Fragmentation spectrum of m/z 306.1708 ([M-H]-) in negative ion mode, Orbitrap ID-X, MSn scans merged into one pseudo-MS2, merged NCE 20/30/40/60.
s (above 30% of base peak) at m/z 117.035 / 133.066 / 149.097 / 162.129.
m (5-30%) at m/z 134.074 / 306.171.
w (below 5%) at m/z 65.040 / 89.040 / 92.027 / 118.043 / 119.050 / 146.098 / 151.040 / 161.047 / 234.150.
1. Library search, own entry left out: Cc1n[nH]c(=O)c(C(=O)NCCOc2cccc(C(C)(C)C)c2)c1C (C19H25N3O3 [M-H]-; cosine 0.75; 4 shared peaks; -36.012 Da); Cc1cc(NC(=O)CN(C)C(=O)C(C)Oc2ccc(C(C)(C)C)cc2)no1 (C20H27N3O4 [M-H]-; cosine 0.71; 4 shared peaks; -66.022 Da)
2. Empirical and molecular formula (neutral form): C17H25NO4
3. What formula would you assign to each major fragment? 162.129 C11H16N-; 149.097 C10H13O-; 134.074 C9H10O-; 133.066 C9H9O-; 118.043 C8H6O-; 117.035 C8H5O-
4. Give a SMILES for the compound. CC(Oc1cccc(C(C)(C)C)c1)C(=O)N(C)CCC(=O)O
